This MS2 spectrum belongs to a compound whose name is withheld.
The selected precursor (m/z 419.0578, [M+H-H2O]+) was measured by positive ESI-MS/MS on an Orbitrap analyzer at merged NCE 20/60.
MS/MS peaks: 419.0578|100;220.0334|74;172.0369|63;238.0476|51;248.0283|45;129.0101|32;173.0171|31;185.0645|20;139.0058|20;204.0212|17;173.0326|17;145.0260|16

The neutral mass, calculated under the [M+H-H2O]+ assumption, is 419.0578 + 17.0033 = 436.0611 Da.
The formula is C19H13BClF3N2O4 (+0.4 ppm, RDBE 13).
Interpretation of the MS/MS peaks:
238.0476 C12H7F3NO+, loss of C7H5BClNO2
145.0260 C7H4F3+, loss of C12H8BClN2O3
Observed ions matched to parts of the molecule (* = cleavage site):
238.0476 *c1ccc(Oc2ccc(C(F)(F)F)cc2)nc1
145.0260 *c1ccc(C(F)(F)F)cc1
The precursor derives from HSL-IN-1 (C19H13BClF3N2O4), SMILES O=C(Nc1ccc(Cl)cc1B(O)O)c1ccc(Oc2ccc(C(F)(F)F)cc2)nc1.
